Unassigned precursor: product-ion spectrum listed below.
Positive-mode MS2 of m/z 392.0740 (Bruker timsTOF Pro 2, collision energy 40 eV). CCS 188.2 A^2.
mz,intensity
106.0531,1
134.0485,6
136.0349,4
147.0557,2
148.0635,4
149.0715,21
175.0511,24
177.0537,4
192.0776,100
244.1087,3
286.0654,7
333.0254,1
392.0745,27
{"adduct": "[M+H]+", "formula": "C17H17N3O4S2", "smiles": "COc1ccn2c(C(=O)NC3CC(C)S(=O)(=O)c4sccc43)cnc2c1"}
